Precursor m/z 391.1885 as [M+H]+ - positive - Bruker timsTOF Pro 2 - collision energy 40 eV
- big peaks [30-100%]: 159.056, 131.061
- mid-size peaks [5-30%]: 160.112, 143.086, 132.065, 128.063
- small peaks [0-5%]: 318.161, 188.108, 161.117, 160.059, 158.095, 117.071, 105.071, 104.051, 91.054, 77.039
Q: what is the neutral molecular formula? C21H22N6O2
What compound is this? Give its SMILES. NC(=O)C1(c2ccccc2)CCN(C(=O)Cc2ccc(-n3cnnn3)cc2)CC1
